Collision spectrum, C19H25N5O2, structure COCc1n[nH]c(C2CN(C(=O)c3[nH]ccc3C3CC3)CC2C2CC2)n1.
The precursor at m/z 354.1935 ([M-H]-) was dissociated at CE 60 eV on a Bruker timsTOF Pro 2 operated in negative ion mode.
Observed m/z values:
mass/charge	relative abundance (%)	annotation
118.067	8	C8H8N-
146.072	17	C8H8N3-
147.078	10	C8H9N3-
178.099	95	C9H12N3O-
190.123	30
221.142	100	C11H17N4O-
